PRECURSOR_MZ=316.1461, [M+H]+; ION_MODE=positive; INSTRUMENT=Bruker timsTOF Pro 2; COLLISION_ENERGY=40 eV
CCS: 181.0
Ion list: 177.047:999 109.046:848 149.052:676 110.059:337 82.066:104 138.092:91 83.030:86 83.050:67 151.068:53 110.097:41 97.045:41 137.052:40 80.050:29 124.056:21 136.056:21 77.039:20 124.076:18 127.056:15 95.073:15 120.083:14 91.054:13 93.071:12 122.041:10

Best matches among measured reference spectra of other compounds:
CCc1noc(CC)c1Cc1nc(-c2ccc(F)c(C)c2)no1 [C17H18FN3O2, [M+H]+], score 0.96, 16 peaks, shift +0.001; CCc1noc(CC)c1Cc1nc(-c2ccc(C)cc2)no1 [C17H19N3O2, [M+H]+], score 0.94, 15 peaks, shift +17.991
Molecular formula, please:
C17H18FN3O2
Signature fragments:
109.046 = fluorobenzyl
SMILES:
c1(CC)onc(CC)c1Cc1nc(-c2ccc(C)c(F)c2)no1
